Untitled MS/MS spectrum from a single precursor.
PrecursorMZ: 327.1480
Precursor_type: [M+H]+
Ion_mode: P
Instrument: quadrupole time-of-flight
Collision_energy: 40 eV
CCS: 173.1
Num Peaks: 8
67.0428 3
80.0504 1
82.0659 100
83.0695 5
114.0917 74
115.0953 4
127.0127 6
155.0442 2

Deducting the [M+H]+ adduct from the precursor gives 327.1480 - 1.0073 = 326.1407 Da.
Formula: C16H23ClN2O3, +3.1 ppm, RDBE 6 (one of 44 candidates at 10 ppm).
Explained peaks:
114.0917 C6H12NO+, loss of C10H12ClNO2
82.0659 C5H8N+, loss of C11H16ClNO3
Substructure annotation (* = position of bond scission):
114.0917 *C1CC(OC)CN1C
82.0659 *C1CC(*)N(C)C1
Hit: (2S,4S)-N-[2-(2-chloro-4-methoxyphenyl)ethyl]-4-methoxy-1-methylpyrrolidine-2-carboxamide, C16H23ClN2O3, COc1ccc(CCNC(=O)C2CC(OC)CN2C)c(Cl)c1
